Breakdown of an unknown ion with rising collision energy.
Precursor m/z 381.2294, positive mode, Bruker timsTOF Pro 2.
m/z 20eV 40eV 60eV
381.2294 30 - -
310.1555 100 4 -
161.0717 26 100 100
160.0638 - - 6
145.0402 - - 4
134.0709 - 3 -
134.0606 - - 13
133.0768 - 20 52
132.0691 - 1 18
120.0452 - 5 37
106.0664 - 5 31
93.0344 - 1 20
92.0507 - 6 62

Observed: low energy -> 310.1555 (C18H20N3O2+) base peak; high energy -> 161.0717 (C9H9N2O+) base peak.
Q: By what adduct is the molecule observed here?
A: [M+H]+
Q: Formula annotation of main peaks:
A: 310.1555 C18H20N3O2+, 161.0717 C9H9N2O+, 134.0606 C8H8NO+, 133.0768 C8H9N2+, 132.0691 C8H8N2+, 120.0452 C7H6NO+, 106.0664 C7H8N+, 93.0344 C6H5O+
Q: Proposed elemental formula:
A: C22H28N4O2
Q: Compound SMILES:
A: COc1ccccc1C(CNC(=O)c1cnc(C)nc1C1CC1)N1CCCC1
